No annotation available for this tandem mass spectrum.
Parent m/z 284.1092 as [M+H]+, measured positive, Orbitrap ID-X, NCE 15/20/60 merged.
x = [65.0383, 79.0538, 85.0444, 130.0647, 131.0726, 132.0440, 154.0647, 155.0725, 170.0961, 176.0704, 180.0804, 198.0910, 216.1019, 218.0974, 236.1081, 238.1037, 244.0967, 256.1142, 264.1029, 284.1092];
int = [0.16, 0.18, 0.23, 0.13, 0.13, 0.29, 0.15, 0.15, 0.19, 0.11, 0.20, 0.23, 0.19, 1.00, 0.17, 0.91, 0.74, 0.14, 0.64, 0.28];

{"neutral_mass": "283.1020", "precursor_ion": "C14H16F2NO3+", "fragments": "264.1029 C14H15FNO3+, 244.0967 C14H14NO3+, 238.1037 C13H14F2NO+, 218.0974 C13H13FNO+, 132.0440 C8H6NO+", "neutral_losses": "FH (hydrogen fluoride) to 264.1029; CH2O2 (formic acid (or H2O + CO)) to 238.1037", "formula": "C14H15F2NO3", "rdbe": "7", "groups": "carboxylic acid, amide, benzene ring", "smiles": "CC(F)(F)C1(C(=O)Nc2cccc(CC(=O)O)c2)CC1"}
